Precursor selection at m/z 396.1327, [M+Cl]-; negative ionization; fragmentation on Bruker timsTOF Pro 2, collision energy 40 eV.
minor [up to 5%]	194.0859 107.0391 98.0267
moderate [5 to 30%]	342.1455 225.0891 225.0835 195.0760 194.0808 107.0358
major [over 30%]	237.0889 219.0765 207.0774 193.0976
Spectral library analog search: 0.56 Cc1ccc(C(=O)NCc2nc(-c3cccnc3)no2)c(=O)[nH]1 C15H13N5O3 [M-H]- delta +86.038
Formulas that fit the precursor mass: C18H23N3O5 (-1.3 ppm), C14H19F4N7 (-1.4 ppm), C9H25F2N9S2 (-2.6 ppm); 66 CHNOPSFCl formulas within 10 ppm
Assigned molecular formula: C18H23N3O5
Peak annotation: 237.0889 C11H13N2O4-; 219.0765 C11H11N2O3-; 207.0774 C10H11N2O3-; 194.0808 C10H12NO3-; 193.0976 C10H13N2O2-
Functional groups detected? amide; lactam; methoxy; benzene ring
Putative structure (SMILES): COc1ccccc1N1CC(C(=O)NC2(C(N)=O)CCOCC2)CC1=O
Q: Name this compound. N-(4-carbamoyloxan-4-yl)-1-(2-methoxyphenyl)-5-oxopyrrolidine-3-carboxamide
